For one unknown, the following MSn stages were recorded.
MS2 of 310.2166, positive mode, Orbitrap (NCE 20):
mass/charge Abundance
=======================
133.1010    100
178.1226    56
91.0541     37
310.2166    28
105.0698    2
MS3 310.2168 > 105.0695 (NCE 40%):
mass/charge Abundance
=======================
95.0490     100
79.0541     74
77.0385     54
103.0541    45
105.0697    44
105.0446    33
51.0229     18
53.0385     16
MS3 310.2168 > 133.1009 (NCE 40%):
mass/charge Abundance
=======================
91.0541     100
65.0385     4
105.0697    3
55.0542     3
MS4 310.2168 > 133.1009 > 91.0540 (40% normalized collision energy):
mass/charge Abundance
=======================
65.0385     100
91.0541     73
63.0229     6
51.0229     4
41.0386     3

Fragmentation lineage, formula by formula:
C21H28NO+ -(C11H15NO)-> C10H13+ -(C3H6)-> C7H7+
What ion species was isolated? [M+H]+
Give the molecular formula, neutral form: C21H27NO
Output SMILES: CC(C)C(NC(=O)C(c1ccccc1)C(C)C)c1ccccc1
